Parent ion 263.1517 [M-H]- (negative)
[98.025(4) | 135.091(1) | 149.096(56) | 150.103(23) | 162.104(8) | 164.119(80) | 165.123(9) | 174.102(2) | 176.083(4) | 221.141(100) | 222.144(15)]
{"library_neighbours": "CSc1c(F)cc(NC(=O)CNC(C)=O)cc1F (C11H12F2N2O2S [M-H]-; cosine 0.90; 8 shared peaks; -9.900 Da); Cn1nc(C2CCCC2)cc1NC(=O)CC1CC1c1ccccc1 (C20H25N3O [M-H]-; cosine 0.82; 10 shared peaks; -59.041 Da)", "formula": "C13H20N4O2", "precursor_ion": "C13H19N4O2-", "fragments": "221.141 C11H17N4O-; 176.083 C9H10N3O-; 164.119 C9H14N3-; 162.104 C9H12N3-; 98.025 C4H4NO2-", "smiles": "CC(=O)NCC(=O)Nc1cc(C2CCCC2)nn1C", "instrument": "Bruker timsTOF Pro 2", "collision_energy": "40 eV", "ccs": "172.8"}
